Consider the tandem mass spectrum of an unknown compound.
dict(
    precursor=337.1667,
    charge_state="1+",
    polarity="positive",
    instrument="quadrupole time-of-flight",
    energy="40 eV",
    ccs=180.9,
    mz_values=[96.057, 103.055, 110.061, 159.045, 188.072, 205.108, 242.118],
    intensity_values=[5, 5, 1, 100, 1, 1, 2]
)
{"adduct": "[M+H]+", "neutral_mass": "336.1586", "precursor_ion": "C19H21N4O2+", "fragments": "159.045 C10H7O2+; 103.055 C8H7+; 96.057 C4H6N3+", "formula": "C19H20N4O2", "rdbe": "12", "groups": "amide; aniline nitrogen; benzene ring; piperidine; furan", "smiles": "Cc1cccc2cc(C(=O)N3CCC(Nc4cccnn4)CC3)oc12"}
